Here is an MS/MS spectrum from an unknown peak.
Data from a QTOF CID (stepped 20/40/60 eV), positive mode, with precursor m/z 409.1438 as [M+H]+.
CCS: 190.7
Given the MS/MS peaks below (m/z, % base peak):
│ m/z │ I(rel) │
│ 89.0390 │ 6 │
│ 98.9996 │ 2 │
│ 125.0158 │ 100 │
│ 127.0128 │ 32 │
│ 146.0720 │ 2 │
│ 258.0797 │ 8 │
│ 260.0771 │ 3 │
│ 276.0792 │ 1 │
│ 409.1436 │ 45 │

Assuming [M+H]+, subtracting the adduct gives 409.1438 - 1.0073 = 408.1365 Da for the neutral.
Searched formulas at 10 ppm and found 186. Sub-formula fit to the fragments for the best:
C20H20N6O2S -0.8 ppm, 100%
C12H24N8O4S2 +0.8 ppm, 100%
C22H21ClN4O2 +3.0 ppm, 98%
Fragment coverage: C22H21ClN4O2 equals C20H20N6O2S. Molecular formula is C22H21ClN4O2 (+3.0 ppm, RDBE 14).
Annotated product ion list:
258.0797 C14H13ClN3+, loss of C8H9NO2
125.0158 C7H6Cl+, loss of C15H16N4O2; chlorobenzyl
89.0390 C7H5+, loss of C15H17ClN4O2
Everything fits Cc1onc(C)c1CCC(=O)Nc1nc2ccccc2n1Cc1ccc(Cl)cc1, a C22H21ClN4O2 molecule.
Some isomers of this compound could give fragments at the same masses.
